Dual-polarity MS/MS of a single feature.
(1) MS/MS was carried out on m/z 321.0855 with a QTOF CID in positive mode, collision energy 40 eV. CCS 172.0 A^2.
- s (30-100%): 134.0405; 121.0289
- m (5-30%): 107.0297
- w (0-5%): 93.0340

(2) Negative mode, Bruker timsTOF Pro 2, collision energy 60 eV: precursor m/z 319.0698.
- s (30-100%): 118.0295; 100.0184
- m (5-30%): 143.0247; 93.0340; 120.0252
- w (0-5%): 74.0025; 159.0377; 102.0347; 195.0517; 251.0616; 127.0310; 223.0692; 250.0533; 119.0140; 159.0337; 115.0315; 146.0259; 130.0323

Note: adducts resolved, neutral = 320.0782 from 321.0855 as [M+H]+, 320.0771 from 319.0698 as [M-H]-.
Neutral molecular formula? C16H11F3N2O2. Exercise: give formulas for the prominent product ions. from the [M+H]+ precursor, 134.0405 C8H5FN+; 121.0289 C7H5O2+; 107.0297 C7H4F+; 93.0340 C6H5O+. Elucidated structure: N#Cc1ccc(CNC(=O)c2ccccc2OC(F)F)c(F)c1.
